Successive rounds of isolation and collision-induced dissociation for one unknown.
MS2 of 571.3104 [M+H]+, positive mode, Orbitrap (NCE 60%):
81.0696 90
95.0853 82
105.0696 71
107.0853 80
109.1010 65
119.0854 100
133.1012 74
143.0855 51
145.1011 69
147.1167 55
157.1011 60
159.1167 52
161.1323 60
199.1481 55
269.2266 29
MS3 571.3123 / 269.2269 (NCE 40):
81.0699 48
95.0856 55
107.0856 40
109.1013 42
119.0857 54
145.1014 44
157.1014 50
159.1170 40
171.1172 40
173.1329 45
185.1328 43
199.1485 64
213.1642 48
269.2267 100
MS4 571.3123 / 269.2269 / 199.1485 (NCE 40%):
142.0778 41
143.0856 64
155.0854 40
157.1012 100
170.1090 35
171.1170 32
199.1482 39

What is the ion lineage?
C29H47O11+, minus C9H18O11 gives C20H29+, minus C5H10 gives C15H19+
Empirical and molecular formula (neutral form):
C29H46O11
Annotated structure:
C=C1C(OC2OC(CO)C(O)C(O)C2O)CC2C(C)(C)C(O)CCC2(C)C1CCC(C)=CCOC(=O)CC(=O)O
